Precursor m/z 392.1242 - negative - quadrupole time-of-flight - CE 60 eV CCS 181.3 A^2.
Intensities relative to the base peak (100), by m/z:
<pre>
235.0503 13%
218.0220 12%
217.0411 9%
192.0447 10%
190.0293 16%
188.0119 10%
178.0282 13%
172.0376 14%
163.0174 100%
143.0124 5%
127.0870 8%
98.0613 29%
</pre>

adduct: [M+HCOO]-
formula: C15H17F4N3O2
name: 1-(2-{[4-fluoro-3-(trifluoromethyl)phenyl]amino}acetyl)piperidine-3-carboxamide
smiles: NC(=O)C1CCCN(C(=O)CNc2ccc(F)c(C(F)(F)F)c2)C1
